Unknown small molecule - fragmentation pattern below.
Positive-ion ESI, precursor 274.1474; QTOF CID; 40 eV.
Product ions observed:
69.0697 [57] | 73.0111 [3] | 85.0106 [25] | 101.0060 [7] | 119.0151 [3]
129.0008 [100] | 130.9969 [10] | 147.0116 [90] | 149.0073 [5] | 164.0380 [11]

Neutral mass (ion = [M+H]+): 274.1474 - 1.0073 = 273.1401 Da.
Mass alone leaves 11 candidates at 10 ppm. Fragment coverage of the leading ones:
C11H17F2N5O 0.0 ppm, 47%
C13H23NO3S +0.9 ppm, 94%
C13H21ClFN3 -2.5 ppm, 51%
C10H21F2NO5 +4.9 ppm, 71%
C11H20FN5S -8.1 ppm, 27%
m/z 164.0380 fits C13H23NO3S (as C5H10NO3S+) and rules out C10H21F2NO5.
C13H23NO3S is favoured by the fragmentation data (+0.9 ppm; RDBE 3).
Sub-formulas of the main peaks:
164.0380 C5H10NO3S+, loss of C8H14
147.0116 C5H7O3S+, loss of C8H17N
129.0008 C5H5O2S+, loss of C8H19NO
101.0060 C4H5OS+, loss of C9H19NO2
69.0697 C5H9+, loss of C8H15NO3S
Record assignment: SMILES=O=C(NC1CCCCCCC1)C1CCS(=O)(=O)C1; formula=C13H23NO3S
